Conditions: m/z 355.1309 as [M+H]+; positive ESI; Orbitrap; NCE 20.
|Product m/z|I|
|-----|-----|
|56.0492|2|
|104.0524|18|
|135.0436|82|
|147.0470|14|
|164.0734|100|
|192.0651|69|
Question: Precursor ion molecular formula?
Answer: C16H23N2O5S+
Question: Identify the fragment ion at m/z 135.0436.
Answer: C8H7O2+
Question: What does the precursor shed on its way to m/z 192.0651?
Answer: C6H13NO2S
Question: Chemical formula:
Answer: C16H22N2O5S
Question: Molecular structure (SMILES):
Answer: COC(=O)C(CCSC)NC(=O)CNC(=O)c1ccc(OC)cc1
